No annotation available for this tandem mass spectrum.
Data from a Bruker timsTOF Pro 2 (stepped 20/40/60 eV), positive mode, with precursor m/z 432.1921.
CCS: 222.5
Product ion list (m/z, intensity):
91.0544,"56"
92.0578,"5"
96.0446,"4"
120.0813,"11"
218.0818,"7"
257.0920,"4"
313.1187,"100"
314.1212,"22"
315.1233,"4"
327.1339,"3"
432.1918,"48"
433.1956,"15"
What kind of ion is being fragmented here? [M+H]+. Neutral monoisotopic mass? 431.1845. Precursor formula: C25H26N3O4+. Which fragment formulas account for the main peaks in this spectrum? 313.1187 C17H17N2O4+; 120.0813 C8H10N+; 91.0544 C7H7+. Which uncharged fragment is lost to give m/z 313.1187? C8H9N. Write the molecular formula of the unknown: C25H25N3O4. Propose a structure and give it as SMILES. COc1cc(C=Cc2nc3c(c(=O)[nH]2)CN(Cc2ccccc2)CC3)cc2c1OCCO2.
